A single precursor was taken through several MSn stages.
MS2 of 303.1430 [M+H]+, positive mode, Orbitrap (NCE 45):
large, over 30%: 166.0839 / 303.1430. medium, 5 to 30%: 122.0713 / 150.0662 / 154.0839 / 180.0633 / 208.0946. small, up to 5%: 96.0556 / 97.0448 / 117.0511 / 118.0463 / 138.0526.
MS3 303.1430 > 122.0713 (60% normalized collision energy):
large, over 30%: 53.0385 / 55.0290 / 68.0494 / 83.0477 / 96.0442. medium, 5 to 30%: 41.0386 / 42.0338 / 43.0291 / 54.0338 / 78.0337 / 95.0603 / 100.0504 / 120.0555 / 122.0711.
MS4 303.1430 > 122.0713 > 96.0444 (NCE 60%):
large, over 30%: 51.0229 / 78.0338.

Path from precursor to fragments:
C13H18F3N4O+ -(C7H10F3NO)-> C6H8N3+
FORMULA	C13H17F3N4O
SMILES	O=C(C1CCc2nncn2C1)N1CCC(C(F)(F)F)CC1
